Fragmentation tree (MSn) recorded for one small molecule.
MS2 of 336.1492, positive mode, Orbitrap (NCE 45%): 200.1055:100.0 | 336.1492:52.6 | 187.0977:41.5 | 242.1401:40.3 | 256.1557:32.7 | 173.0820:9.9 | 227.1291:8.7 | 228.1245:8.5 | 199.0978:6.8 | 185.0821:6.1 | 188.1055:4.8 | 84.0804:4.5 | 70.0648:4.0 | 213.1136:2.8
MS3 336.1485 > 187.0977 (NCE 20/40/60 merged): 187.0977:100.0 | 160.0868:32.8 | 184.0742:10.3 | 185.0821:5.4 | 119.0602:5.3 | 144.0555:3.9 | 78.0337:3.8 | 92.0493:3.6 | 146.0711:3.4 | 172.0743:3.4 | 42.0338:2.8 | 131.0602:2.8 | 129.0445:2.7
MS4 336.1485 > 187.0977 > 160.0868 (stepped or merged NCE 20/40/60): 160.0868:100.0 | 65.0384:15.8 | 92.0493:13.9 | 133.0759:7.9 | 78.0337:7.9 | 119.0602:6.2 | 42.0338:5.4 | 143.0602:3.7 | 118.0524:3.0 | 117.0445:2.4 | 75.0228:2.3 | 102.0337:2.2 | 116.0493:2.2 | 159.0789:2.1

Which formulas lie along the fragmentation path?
C15H22N5O2S+ -(C5H11NO2S)-> C10H11N4+ -(CHN)-> C9H10N3+
1. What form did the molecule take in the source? [M+H]+
2. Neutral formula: C15H21N5O2S
3. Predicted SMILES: Cc1nc(N2CCC(N(C)S(C)(=O)=O)CC2)c2ccncc2n1
